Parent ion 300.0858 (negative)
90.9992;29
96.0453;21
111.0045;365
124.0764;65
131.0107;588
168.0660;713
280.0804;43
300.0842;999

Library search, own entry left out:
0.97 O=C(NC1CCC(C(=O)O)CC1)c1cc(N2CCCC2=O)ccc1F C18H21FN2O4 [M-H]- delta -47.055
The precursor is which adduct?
[M-H]-
Neutral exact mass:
301.0926
Possible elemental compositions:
C14H14F3NO3 (+1.7 ppm), C10H21FNO4PS (+5.9 ppm), C7H11F4N7O2 (+6.8 ppm); 45 CHNOPSFCl formulas within 10 ppm
State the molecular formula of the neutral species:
C14H14F3NO3
What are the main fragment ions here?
280.0804 C14H12F2NO3-, 168.0660 C8H10NO3-, 131.0107 C6H2F3-, 124.0764 C7H10NO-, 111.0045 C6HF2-
SMILES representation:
O=C(NC1CCC(C(=O)O)CC1)c1ccc(F)c(F)c1F
Instrument:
Bruker timsTOF Pro 2
CE:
20/40/60 eV combined
Collision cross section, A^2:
171.4
